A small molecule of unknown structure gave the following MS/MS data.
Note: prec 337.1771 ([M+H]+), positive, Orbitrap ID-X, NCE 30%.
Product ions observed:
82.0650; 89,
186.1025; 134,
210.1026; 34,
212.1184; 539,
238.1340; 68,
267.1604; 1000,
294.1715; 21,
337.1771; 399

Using [M+H]+, the arithmetic 337.1771 - 1.0073 gives 336.1698 Da for M.
20 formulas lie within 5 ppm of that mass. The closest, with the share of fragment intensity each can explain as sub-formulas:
C18H20N6O -0.1 ppm, 100%
C10H24N8O3S +1.8 ppm, 100%
C15H21FN6O2 -3.5 ppm, 95%
C13H20F4N6 +3.8 ppm, 61%
Rather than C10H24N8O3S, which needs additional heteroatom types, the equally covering C18H20N6O is selected (-0.1 ppm, RDBE 12).
Formulas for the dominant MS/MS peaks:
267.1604 C16H19N4+, loss of C2H2N2O
238.1340 C15H16N3+, loss of C3H5N3O
212.1184 C13H14N3+, loss of C5H7N3O
210.1026 C13H12N3+, loss of C5H9N3O
186.1025 C11H12N3+, loss of C7H9N3O
82.0650 C5H8N+, loss of C13H13N5O
Substructure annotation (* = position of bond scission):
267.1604 *CN1CCN(c2ccc(-c3ccccc3C)nn2)CC1
238.1340 *CCN(CC*)c1ccc(-c2ccccc2C)nn1
186.1025 *N(*)c1ccc(-c2ccccc2C)nn1
It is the C18H20N6O compound drawn as Cc1ccccc1-c1ccc(N2CCN(Cc3nnco3)CC2)nn1.
